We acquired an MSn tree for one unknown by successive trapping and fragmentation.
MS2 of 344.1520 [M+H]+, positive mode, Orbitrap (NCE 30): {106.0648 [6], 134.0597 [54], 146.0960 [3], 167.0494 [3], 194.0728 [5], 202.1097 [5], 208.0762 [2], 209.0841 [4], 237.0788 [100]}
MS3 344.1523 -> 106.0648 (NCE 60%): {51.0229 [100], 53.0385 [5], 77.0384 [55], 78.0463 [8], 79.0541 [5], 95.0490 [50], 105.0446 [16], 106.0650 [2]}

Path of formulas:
C19H23ClN3O+ -(C12H15ClN2O)-> C7H8N+
Q: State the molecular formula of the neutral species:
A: C19H22ClN3O
Q: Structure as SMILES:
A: c1c(N2CCN(C(=O)N(C)c3ccccc3)CC2)ccc(C)c1Cl
